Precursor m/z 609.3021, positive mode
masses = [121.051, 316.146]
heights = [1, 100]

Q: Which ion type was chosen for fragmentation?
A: [2M+Na]+
Q: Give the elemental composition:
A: C15H23N3OS
Q: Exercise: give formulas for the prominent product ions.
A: 316.146 C15H23N3NaOS+
Q: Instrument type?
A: Bruker timsTOF Pro 2
Q: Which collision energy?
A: 60 eV
Q: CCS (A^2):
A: 242.7
